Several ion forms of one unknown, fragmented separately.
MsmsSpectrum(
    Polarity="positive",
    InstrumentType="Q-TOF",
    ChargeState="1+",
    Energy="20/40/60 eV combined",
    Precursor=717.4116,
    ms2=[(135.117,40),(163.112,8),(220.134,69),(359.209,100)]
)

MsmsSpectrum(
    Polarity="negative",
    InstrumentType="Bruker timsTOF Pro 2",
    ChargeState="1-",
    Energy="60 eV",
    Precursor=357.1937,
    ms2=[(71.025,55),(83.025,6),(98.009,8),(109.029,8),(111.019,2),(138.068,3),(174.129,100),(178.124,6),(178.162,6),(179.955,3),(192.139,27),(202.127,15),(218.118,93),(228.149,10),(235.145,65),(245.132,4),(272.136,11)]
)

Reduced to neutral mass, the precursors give 358.2022 from 717.4116 as [2M+H]+, 358.2010 from 357.1937 as [M-H]-.
1. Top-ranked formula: C19H26N4O3
2. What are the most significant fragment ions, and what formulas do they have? from the [2M+H]+ precursor, 359.209 C19H27N4O3+, 220.134 C13H18NO2+, 163.112 C11H15O+, 135.117 C10H15+
3. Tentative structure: O=C(CNC(=O)C12CC3CC(CC(C3)C1)C2)NCc1nc(C2CC2)no1
